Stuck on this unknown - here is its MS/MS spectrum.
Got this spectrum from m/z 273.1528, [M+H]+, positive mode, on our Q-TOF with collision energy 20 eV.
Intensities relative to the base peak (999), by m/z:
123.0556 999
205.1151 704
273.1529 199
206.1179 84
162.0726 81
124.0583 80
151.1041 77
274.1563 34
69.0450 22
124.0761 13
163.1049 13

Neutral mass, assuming [M+H]+: 273.1528 - 1.0073 = 272.1455 Da.
11 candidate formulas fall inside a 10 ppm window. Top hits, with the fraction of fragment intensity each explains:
C14H22ClFN2 -0.1 ppm, 34%
C9H19F3N4O2 -1.8 ppm, 12%
C12H18F2N4O +2.4 ppm, 98%
C15H17FN4 +6.6 ppm, 39%
C7H21FN6O2S +9.0 ppm, 16%
Checked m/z 123.0556 again - fits C6H7N2O+ under C12H18F2N4O, nothing fits under C15H17FN4.
Fragment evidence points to C12H18F2N4O; deviation +2.4 ppm, 5 rings plus double bonds.
Fragment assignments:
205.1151 C9H15F2N2O+, loss of C3H4N2
162.0726 C7H10F2NO+, loss of C5H9N3
151.1041 C6H13F2N2+, loss of C6H6N2O
123.0556 C6H7N2O+, loss of C6H12F2N2
Verdict: 1-[4-(2,2-difluoroethyl)piperazin-1-yl]-3-(1H-pyrazol-1-yl)propan-1-one, formula C12H18F2N4O, SMILES O=C(CCn1cccn1)N1CCN(CC(F)F)CC1.
